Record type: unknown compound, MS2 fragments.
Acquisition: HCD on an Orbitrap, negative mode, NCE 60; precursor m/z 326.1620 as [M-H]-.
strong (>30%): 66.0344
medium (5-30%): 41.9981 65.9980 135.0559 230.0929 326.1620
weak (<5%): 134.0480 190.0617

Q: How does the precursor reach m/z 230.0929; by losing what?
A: C5H8N2
Q: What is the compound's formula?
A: C17H21N5O2
Q: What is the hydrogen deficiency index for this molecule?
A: 10
Q: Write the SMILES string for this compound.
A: Cn1cc(CC2CCN(C(=O)c3cc(=O)[nH]c(C4CC4)n3)C2)cn1
